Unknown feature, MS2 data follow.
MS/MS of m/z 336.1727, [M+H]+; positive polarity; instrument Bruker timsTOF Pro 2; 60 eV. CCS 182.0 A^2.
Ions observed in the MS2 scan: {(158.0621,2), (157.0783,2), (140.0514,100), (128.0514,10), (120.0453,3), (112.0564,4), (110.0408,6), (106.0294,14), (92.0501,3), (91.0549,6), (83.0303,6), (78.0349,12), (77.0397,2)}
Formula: C17H22FN3O3
Smiles: c1(OC)ccnc(CNC(=O)NCC23CC2COC32CCC2)c1F
